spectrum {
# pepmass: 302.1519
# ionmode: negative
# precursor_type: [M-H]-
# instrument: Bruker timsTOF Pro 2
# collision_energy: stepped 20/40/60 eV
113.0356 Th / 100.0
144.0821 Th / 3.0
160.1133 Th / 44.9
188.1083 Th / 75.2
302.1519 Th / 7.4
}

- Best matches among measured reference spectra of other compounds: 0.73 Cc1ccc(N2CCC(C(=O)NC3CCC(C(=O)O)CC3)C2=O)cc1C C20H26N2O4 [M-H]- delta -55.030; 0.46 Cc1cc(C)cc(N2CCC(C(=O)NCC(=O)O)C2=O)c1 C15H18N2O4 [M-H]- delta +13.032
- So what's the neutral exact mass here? 303.1583
- Possible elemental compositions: C13H22FN3O4 (-0.9 ppm), C16H21N3O3 (+2.9 ppm), C12H25F3NO2P (+5.5 ppm); 21 CHNOPSFCl formulas within 10 ppm
- Top-ranked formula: C16H21N3O3
- Give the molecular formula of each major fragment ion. 188.1083 C12H14NO-; 160.1133 C11H14N-; 113.0356 C4H5N2O2-
- Can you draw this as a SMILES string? CNC(=O)CNC(=O)C1CCN(c2ccc(C)c(C)c2)C1=O
